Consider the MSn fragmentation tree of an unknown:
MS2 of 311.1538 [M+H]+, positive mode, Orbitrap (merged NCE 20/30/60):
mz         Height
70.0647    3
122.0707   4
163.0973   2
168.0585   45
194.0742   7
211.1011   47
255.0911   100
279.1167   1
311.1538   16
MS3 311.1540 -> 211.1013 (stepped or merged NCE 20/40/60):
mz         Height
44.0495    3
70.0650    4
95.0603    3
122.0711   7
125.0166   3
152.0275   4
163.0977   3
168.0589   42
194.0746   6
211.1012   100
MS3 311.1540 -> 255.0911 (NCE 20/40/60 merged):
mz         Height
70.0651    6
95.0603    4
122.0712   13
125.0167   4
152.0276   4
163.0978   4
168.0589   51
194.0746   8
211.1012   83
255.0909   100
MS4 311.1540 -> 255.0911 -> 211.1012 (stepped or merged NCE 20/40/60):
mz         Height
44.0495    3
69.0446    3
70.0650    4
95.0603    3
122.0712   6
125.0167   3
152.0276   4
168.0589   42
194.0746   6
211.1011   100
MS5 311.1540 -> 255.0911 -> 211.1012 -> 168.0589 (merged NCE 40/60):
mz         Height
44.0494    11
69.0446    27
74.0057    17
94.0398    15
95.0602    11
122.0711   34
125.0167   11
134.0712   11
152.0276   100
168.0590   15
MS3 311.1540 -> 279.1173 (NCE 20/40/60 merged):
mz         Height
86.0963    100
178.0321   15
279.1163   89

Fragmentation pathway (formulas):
C14H23N4O2S+ -(C5H8O2)-> C9H15N4S+
C14H23N4O2S+ -(C4H8)-> C10H15N4O2S+ -(CO2)-> C9H15N4S+ -(C2H5N)-> C7H10N3S+
C14H23N4O2S+ -(H4N2)-> C14H19N2O2S+
{"formula": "C14H22N4O2S", "smiles": "CSc1nccc(N2CCN(C(=O)OC(C)(C)C)CC2)n1"}
